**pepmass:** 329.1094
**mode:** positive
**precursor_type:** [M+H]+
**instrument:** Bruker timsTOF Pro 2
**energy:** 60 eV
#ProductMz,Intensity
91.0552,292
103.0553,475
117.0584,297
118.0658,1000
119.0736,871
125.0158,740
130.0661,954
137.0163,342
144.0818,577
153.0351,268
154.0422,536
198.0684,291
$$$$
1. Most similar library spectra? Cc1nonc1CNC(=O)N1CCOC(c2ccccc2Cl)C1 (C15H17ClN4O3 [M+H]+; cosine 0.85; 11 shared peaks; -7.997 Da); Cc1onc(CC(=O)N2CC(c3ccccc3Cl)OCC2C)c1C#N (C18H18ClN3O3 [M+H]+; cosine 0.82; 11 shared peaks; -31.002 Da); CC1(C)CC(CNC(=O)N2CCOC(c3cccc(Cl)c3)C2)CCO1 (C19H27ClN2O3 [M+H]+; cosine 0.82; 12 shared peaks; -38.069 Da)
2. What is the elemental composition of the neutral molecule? C15H21ClN2O2S
3. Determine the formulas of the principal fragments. 144.0818 C10H10N+, 130.0661 C9H8N+, 125.0158 C7H6Cl+, 119.0736 C8H9N+, 118.0658 C8H8N+
4. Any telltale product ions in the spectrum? 125.0158 = chlorobenzyl, 91.0552 = benzyl/tropylium
5. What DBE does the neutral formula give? 6
6. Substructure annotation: amide, primary amine, thioether, benzene ring, morpholine, aryl chloride
7. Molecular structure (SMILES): C1C(c2ccccc2Cl)OCCN1C(=O)C(N)CCSC
